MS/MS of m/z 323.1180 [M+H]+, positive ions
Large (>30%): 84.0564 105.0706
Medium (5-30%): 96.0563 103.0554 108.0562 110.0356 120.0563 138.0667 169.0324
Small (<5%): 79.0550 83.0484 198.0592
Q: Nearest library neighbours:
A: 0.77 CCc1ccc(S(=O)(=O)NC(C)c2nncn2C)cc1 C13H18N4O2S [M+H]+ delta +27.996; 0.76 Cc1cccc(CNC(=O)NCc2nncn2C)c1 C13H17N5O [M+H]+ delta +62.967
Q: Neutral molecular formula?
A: C14H18N4O3S
Q: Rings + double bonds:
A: 8
Q: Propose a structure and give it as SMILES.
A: CCc1ccccc1S(=O)(=O)NCCC(=O)Nc1ncc[nH]1
Q: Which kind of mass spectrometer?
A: Bruker timsTOF Pro 2
Q: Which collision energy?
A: 40 eV
Q: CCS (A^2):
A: 172.6
